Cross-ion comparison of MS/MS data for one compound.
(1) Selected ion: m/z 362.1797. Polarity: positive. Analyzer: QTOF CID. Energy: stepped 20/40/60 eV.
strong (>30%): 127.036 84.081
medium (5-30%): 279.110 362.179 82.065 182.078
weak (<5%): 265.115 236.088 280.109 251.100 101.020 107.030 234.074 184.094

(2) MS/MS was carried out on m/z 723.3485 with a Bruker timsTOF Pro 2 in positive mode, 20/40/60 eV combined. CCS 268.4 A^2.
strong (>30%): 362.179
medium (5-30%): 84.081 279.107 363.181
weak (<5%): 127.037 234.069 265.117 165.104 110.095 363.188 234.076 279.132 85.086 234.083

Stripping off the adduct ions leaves 361.1724 from 362.1797 as [M+H]+; 361.1706 from 723.3485 as [2M+H]+.
1. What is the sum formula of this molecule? C18H21F2N5O
2. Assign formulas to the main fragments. from the [2M+H]+ precursor, 362.179 C18H22F2N5O+; 84.081 C5H10N+
3. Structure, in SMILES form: O=C(c1cn(C2CCNCC2)nn1)N(Cc1ccc(F)cc1F)C1CC1
